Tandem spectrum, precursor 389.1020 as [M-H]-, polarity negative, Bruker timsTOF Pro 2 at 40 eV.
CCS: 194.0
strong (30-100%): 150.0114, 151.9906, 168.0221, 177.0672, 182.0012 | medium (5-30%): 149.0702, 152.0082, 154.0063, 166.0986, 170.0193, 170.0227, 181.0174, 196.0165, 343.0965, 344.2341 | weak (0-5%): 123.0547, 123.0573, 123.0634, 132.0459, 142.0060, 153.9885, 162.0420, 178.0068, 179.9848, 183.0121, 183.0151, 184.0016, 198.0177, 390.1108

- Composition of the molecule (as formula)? C18H19ClN4O4
- Key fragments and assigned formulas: 196.0165 C9H7ClNO2-; 182.0012 C8H5ClNO2-; 181.0174 C8H6ClN2O-; 177.0672 C9H9N2O2-; 168.0221 C8H7ClNO-; 166.0986 C8H12N3O-; 151.9906 C7H3ClNO-; 150.0114 C8H5ClN-
- Sum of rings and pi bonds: 11
- SMILES: Cn1cccc1C(=O)NCCNC(=O)CN1C(=O)COc2ccc(Cl)cc21
